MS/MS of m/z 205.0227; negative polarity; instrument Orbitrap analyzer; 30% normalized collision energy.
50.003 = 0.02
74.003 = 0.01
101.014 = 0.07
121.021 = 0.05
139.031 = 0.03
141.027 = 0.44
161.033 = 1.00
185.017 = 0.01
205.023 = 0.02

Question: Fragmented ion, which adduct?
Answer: [M-H]-
Question: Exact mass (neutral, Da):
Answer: 206.0303
Question: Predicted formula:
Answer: C7H5F3N2O2
Question: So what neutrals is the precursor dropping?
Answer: CO2 (carbon dioxide) to 161.033
Question: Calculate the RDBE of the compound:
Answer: 5
Question: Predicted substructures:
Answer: carboxylic acid, pyridine, trifluoromethyl
Question: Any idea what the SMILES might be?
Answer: Nc1ccc(C(F)(F)F)nc1C(=O)O
